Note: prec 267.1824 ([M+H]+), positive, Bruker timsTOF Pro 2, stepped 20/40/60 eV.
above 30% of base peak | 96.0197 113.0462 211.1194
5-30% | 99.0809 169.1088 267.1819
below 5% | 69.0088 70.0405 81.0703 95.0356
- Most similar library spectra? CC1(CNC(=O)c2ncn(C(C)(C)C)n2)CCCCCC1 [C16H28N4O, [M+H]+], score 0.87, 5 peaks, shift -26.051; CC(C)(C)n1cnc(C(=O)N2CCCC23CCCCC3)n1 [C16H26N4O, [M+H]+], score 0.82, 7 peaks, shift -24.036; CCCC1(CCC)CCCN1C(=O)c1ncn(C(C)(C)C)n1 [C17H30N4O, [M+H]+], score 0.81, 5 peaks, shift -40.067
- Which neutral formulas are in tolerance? C10H23FN4O3 (-1.1 ppm), C11H27N2O3P (-3.0 ppm), C13H22N4O2 (+3.2 ppm); 7 CHNOPSFCl formulas within 10 ppm
- Which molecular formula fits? C13H22N4O2
- Functional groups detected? amide
- Predicted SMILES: CC1(NC(=O)c2ncn(C(C)(C)C)n2)CCCOC1
